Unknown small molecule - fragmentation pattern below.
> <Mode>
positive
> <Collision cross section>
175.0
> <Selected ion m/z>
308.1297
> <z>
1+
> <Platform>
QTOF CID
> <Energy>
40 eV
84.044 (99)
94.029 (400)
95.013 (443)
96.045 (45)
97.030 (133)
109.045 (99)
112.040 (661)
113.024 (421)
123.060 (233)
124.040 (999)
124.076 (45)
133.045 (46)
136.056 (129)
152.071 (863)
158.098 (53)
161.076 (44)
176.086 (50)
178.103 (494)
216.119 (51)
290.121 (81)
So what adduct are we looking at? [M+H]+. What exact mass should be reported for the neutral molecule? 307.1220. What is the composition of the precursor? C16H19FNO4+. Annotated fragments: 178.103 C11H13FN+; 136.056 C8H7FN+; 124.040 C6H6NO2+; 123.060 C8H8F+; 112.040 C5H6NO2+; 109.045 C7H6F+; 95.013 C5H3O2+; 94.029 C5H4NO+. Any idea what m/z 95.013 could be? C5H3O2+. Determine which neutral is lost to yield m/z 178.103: C5H6O4. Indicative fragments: 109.045 = fluorobenzyl. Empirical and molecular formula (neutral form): C16H18FNO4. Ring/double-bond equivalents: 8. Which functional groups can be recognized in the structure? carboxylic acid; amide; benzene ring; morpholine; aryl fluoride. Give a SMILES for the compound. CC1CN(C(=O)C2CC2C(=O)O)CC(c2ccc(F)cc2)O1. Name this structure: 2-[2-(4-fluorophenyl)-6-methylmorpholine-4-carbonyl]cyclopropane-1-carboxylic acid.
